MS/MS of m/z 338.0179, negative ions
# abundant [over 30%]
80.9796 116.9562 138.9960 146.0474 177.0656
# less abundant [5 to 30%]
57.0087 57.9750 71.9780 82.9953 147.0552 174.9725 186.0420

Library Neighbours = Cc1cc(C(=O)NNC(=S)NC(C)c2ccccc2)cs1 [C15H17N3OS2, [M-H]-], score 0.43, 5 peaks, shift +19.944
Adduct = [M-H]-
Neutral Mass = 339.0267
Formula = C14H14ClN3OS2
Instrument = Orbitrap ID-X
Collision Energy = NCE 60
